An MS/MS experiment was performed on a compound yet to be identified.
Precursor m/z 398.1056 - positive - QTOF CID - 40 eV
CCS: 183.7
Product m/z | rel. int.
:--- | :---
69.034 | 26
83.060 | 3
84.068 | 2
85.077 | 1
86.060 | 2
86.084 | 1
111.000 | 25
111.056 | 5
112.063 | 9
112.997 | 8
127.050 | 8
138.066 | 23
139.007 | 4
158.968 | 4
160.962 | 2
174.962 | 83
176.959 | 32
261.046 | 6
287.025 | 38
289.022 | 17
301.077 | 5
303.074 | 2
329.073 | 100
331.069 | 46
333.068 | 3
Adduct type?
[M+H]+
Empirical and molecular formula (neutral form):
C16H20ClN5O3S
Structure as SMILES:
CC(Cn1cncn1)C(=O)N1CCN(S(=O)(=O)c2ccc(Cl)cc2)CC1
